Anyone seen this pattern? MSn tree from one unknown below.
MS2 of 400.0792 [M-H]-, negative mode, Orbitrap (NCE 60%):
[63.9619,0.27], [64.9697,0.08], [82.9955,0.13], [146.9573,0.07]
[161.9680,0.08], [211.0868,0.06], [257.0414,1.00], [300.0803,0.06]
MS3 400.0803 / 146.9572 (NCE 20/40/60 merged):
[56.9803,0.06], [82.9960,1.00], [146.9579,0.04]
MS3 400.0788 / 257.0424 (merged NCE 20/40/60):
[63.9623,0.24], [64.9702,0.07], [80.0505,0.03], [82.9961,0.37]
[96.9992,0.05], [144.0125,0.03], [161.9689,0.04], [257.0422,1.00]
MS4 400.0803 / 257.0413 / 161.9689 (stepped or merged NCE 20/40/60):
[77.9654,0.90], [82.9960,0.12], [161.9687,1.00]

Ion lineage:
C19H18N3O3S2-, minus C15H15N3O gives C4H3O2S2-
C19H18N3O3S2-, minus C9H5NO gives C10H13N2O2S2-, minus C6H9N gives C4H4NO2S2-
Formula	C19H19N3O3S2
Smiles	O=C(c1ccc2cc[nH]c2c1)N1CC2CC1CC2NS(=O)(=O)c1cccs1
